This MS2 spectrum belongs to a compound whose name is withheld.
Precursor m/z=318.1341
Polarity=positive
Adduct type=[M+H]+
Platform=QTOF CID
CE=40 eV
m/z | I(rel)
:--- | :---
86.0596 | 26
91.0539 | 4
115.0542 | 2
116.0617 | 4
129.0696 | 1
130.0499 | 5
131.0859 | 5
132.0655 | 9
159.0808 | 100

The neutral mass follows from [M+H]+ as 318.1341 - 1.0073 = 317.1268 Da.
With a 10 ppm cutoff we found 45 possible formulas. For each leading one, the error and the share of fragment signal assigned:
C17H19NO5 +1.6 ppm, 100%
C11H20N5O4P +4.8 ppm, 100%
C10H16FN7O4 +6.4 ppm, 100%
Rather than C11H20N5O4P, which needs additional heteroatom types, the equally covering C17H19NO5 is selected (+1.6 ppm, RDBE 9).
Assigned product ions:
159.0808 C11H11O+, loss of C6H9NO4
132.0655 C5H10NO3+, loss of C12H10O2
131.0859 C10H11+, loss of C7H9NO5
130.0499 C5H8NO3+, loss of C12H12O2
116.0617 C9H8+, loss of C8H12NO5
86.0596 C4H8NO+, loss of C13H12O4
Fragment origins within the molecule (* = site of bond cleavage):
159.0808 *Cc1coc2c(C)c(C)ccc12
132.0655 *N1CCOC(C(=O)O)C1
130.0499 *N1CCOC(C(=O)O)C1
86.0596 *C1CN(*)CCO1
The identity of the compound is Cc1ccc2c(CC(=O)N3CCOC(C(=O)O)C3)coc2c1C, formula C17H19NO5.
